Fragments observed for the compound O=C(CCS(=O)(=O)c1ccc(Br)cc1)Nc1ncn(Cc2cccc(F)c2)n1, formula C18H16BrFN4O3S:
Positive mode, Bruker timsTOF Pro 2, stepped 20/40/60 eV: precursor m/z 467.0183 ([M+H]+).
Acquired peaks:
Dominant (30-100%)	109.0453	193.0889	202.9165	247.0997	467.0185
Intermediate (5-30%)	96.0032	174.9215	229.0896	274.9375
Minor (0-5%)	83.0294	154.9501
CCS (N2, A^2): 205.7
